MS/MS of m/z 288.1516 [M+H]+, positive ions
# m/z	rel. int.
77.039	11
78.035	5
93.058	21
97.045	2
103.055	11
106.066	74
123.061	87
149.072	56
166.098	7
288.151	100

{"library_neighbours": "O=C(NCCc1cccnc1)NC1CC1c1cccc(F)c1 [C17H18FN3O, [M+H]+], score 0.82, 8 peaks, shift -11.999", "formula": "C16H18FN3O", "precursor_ion": "C16H19FN3O+", "fragments": "149.072 C8H9N2O+, 123.061 C8H8F+, 106.066 C7H8N+", "diagnostic_ions": "77.039 = phenyl", "groups": "urea; benzene ring; pyridine; aryl fluoride", "smiles": "Cc1ccc(CNC(=O)NCCc2cccnc2)cc1F", "name": "3-[(3-fluoro-4-methylphenyl)methyl]-1-[2-(pyridin-3-yl)ethyl]urea", "instrument": "Bruker timsTOF Pro 2", "collision_energy": "stepped 20/40/60 eV", "ccs": "158.9"}
